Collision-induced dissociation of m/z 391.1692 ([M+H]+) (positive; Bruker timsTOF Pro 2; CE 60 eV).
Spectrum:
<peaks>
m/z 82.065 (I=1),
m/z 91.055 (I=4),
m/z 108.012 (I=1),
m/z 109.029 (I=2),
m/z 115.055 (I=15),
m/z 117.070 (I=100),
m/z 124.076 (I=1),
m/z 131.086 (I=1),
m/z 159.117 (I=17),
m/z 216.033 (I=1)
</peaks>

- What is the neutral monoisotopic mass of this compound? 390.1613
- Precursor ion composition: C20H27N2O4S+
- Main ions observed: 159.117 C12H15+, 117.070 C9H9+, 115.055 C9H7+
- Suggest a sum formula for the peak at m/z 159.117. C12H15+
- Which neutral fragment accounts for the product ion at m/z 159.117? C8H12N2O4S
- Diagnostic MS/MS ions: 91.055 = benzyl/tropylium
- Deduce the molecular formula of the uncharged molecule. C20H26N2O4S
- How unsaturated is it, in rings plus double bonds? 9
- What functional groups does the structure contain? amide; sulfonamide; benzene ring; furan
- SMILES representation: CN(C)S(=O)(=O)c1cc(C(=O)NC2CCc3ccc(C(C)C)cc32)c(C)o1
- Substance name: 5-(dimethylsulfamoyl)-2-methyl-N-[6-(propan-2-yl)-2,3-dihydro-1H-inden-1-yl]furan-3-carboxamide
